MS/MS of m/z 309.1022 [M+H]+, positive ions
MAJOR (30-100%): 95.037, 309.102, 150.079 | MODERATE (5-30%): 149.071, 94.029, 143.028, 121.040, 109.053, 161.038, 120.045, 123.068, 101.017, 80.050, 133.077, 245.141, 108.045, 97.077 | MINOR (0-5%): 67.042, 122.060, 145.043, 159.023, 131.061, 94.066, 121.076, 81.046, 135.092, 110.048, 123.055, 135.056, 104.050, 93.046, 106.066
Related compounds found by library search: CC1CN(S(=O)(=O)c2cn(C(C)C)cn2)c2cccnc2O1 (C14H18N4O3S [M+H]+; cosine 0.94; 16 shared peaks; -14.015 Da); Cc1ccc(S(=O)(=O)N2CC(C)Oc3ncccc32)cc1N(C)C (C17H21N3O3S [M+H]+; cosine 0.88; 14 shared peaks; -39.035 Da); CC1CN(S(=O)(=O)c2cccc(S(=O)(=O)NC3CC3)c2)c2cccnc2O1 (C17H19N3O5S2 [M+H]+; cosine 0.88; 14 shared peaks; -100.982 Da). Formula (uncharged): C13H16N4O3S. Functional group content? sulfonamide; pyridine; imidazole. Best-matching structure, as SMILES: Cc1nc(S(=O)(=O)N2CC(C)Oc3ncccc32)cn1C. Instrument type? Bruker timsTOF Pro 2. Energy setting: 20/40/60 eV combined. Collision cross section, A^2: 168.0.
